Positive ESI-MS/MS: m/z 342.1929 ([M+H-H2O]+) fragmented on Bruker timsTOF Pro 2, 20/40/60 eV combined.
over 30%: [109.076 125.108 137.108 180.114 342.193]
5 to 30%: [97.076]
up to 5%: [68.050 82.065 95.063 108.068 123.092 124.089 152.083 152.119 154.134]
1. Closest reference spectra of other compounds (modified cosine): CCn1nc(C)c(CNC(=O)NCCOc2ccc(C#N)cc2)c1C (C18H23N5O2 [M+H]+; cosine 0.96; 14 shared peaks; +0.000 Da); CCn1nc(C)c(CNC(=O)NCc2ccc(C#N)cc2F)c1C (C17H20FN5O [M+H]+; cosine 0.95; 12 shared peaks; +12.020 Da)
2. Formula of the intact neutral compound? C18H25N5O3
3. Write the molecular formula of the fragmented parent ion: C18H24N5O2+
4. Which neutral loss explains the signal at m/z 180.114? C9H10N2O
5. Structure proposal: CCN1CCOC(CNC(=O)c2cc(C3CC3)on2)C1c1ccnn1C
6. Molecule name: 5-cyclopropyl-N-{[(2S,3S)-4-ethyl-3-(1-methyl-1H-pyrazol-5-yl)morpholin-2-yl]methyl}-1,2-oxazole-3-carboxamide
